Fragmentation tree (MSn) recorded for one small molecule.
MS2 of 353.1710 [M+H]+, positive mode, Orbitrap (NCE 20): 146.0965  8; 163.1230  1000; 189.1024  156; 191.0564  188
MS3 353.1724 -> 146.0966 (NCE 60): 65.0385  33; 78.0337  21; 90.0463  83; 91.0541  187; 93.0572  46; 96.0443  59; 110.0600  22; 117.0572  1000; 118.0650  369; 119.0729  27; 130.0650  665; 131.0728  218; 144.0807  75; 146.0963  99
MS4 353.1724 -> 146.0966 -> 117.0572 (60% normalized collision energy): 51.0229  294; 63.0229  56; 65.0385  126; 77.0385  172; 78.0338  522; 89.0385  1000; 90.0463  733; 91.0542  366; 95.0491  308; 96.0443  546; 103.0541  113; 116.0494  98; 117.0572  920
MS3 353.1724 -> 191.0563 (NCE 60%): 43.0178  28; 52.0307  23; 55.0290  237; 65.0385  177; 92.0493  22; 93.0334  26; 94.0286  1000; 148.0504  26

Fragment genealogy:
C18H21N6O2+ -(C8H9N5O2)-> C10H12N+ -(C2H5)-> C8H7N+
C18H21N6O2+ -(C10H14N2)-> C8H7N4O2+
- Based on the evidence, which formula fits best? C18H20N6O2
- Enter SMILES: n1[nH]c(CNC(=O)N2CCC(c3ccccn3)CC2)nc1-c1ccco1
